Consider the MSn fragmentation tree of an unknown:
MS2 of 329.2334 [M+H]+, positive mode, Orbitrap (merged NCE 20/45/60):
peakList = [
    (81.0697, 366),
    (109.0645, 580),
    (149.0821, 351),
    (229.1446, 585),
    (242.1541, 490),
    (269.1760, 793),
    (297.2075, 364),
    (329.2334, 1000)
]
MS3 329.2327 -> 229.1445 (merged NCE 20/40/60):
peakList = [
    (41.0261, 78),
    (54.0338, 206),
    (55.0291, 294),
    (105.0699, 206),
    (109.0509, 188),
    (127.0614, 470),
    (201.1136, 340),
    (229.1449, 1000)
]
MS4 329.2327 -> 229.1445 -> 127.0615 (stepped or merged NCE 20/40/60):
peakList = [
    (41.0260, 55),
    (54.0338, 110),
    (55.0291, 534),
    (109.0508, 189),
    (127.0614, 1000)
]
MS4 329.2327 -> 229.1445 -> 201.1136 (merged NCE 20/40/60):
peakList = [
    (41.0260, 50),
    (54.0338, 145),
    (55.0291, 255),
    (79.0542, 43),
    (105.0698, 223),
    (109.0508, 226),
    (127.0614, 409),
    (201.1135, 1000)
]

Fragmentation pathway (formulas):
C19H29N4O+ -(C6H12O)-> C13H17N4+ -(C2H4)-> C11H13N4+
1. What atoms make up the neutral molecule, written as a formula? C19H28N4O
2. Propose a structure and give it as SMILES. CCn1c(Cc2ccccc2C)nnc1N1CCCC(C)(OC)C1
